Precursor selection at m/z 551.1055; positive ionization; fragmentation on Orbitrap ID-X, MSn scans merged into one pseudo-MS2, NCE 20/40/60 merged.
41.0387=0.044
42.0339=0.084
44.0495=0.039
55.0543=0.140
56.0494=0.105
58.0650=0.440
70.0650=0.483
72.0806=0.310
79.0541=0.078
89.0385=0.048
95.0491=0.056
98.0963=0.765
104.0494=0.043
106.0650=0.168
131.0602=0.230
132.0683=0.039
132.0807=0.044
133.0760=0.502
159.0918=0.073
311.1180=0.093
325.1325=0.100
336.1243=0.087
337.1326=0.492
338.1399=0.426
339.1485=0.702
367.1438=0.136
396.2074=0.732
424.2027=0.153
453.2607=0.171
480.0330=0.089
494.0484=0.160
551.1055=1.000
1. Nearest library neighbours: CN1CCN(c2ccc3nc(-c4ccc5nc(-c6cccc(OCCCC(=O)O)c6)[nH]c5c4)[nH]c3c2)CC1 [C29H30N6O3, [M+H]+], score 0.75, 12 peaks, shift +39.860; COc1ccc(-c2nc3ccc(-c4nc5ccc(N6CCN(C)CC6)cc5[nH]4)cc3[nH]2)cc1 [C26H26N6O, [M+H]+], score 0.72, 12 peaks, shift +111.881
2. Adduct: [M+H]+
3. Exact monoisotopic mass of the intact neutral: 550.0978
4. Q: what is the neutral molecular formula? C25H23IN6O
5. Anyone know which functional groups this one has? phenol; tertiary amine; aniline nitrogen; benzene ring; piperazine; imidazole
6. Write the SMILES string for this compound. CN1CCN(c2ccc3nc(-c4ccc5nc(-c6ccc(O)c(I)c6)[nH]c5c4)[nH]c3c2)CC1
